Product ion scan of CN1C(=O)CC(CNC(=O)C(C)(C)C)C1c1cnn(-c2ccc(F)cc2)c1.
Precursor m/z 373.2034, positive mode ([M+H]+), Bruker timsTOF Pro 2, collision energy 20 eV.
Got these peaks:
S (30-100%): 260.120,272.120. M (5-30%): 110.061,211.144,373.203. W (0-5%): 215.098,241.077,271.136.
